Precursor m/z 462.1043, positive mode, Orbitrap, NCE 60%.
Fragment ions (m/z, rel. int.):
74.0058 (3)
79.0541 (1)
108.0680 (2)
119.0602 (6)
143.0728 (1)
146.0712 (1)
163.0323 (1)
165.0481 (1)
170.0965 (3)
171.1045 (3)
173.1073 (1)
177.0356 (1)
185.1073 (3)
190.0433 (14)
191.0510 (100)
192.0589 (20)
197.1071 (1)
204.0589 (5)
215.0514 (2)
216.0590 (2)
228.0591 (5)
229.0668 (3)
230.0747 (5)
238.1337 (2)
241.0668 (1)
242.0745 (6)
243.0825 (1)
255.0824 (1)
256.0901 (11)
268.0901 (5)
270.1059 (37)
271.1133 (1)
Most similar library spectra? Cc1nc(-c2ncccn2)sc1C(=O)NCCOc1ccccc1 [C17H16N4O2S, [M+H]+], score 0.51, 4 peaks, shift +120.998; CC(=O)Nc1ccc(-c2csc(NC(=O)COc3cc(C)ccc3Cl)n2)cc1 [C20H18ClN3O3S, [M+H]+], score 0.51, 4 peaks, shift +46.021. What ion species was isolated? [M+H]+. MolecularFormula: C22H21ClFN3O3S. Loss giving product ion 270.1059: C7H6ClFO3. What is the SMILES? O=C(O)C1(Cc2cccc(Nc3nccs3)n2)CCC(Oc2cccc(Cl)c2F)CC1.
